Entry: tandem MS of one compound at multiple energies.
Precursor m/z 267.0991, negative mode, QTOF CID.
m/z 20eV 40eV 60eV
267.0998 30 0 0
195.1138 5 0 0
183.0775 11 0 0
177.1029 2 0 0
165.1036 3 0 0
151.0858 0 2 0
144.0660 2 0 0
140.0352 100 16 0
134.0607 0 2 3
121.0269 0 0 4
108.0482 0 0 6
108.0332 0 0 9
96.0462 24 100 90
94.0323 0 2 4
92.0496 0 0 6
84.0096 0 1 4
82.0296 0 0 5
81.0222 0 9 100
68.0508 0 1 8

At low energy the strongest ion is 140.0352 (C6H6NO3-), but at high energy 81.0222 (C4H3NO-) outgrows it.
Adduct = [M-H]-
Fragments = 183.0775 C8H11N2O3-, 140.0352 C6H6NO3-, 96.0462 C5H6NO-, 81.0222 C4H3NO-
Formula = C12H16N2O5
Smiles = CCc1ocnc1C(=O)N1CCOC(CC(=O)O)C1
